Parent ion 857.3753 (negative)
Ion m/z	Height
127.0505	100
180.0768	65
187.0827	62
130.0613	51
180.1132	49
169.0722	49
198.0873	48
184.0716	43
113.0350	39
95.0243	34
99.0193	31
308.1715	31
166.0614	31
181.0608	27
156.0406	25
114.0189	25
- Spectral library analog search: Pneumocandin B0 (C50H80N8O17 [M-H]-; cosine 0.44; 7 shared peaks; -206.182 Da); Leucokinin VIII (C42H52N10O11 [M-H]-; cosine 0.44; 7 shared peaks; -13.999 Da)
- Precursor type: [M-H]-
- MolecularFormula: C33H54N12O15
- The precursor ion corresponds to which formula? C33H53N12O15-
- Assigned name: Nonathymulin
- SMILES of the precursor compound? CC(NC(=O)C1CCC(=O)N1)C(=O)NC(CCCCN)C(=O)NC(CO)C(=O)NC(CCC(N)=O)C(=O)NCC(=O)NCC(=O)NC(CO)C(=O)NC(CC(N)=O)C(=O)O
- Instrument: Orbitrap ID-X
- Energy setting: NCE 60%
